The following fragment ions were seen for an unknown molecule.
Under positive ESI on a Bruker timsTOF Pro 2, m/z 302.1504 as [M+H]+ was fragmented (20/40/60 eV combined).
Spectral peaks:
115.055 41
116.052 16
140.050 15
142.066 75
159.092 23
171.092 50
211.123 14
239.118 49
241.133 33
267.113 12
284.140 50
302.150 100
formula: C16H19N3O3
smiles: NC(=O)C1(O)CCCN(c2nc3ccccc3cc2CO)C1
name: 3-hydroxy-1-[3-(hydroxymethyl)quinolin-2-yl]piperidine-3-carboxamide
